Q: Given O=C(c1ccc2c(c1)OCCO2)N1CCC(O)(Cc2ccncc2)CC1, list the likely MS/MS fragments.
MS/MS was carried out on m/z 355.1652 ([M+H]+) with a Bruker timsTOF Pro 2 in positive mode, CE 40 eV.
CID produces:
(163.0397; 100) (94.0656; 59) (158.0971; 14) (135.0445; 5) (93.0578; 3) (107.0135; 2)
(146.0970; 2)
Collision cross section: 194.5
